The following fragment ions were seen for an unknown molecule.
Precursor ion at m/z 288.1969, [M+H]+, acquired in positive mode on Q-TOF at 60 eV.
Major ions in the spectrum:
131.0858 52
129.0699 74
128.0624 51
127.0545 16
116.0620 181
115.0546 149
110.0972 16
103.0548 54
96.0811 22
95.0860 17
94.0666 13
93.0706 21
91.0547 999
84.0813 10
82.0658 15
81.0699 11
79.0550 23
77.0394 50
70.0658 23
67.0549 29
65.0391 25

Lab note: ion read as [M+H]+, so M = 288.1969 - 1.0073 = 287.1896 Da.
Against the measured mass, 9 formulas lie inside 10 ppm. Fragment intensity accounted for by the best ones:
C15H26FNO3 -0.2 ppm, 15%
C11H25N7S +1.4 ppm, 69%
C18H25NO2 +3.8 ppm, 100%
C13H23F2N5 -8.8 ppm, 81%
C11H22FN7O +9.2 ppm, 81%
Most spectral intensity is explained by C18H25NO2; it sits at +3.8 ppm with RDBE 7.
Subformula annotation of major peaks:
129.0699 C10H9+, loss of C8H17NO2
116.0620 C9H8+, loss of C9H18NO2
115.0546 C9H7+, loss of C9H19NO2
103.0548 C8H7+, loss of C10H19NO2
91.0547 C7H7+, loss of C11H19NO2; benzyl/tropylium
Give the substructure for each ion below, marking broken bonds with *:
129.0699 *C1(Cc2ccccc2)CC1
91.0547 *Cc1ccccc1
Identified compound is [1-(1-benzylcyclopropanecarbonyl)azepan-4-yl]methanol; C18H25NO2; C1CC1(Cc1ccccc1)C(=O)N1CCCC(CO)CC1
